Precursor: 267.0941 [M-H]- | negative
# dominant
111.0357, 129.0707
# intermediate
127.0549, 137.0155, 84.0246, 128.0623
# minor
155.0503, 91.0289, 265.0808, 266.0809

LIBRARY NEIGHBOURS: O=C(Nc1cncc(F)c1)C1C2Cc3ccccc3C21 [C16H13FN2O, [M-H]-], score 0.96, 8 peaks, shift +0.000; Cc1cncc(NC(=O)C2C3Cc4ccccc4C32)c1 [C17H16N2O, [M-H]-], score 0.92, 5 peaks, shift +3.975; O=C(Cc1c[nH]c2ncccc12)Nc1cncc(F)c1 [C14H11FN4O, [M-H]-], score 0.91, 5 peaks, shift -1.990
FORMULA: C16H13FN2O
RDBE: 11
SMILES: C(=O)(Nc1ccc(F)nc1)C1C2Cc3ccccc3C21
INSTRUMENT: Bruker timsTOF Pro 2
COLLISION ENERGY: 40 eV
CCS: 175.2
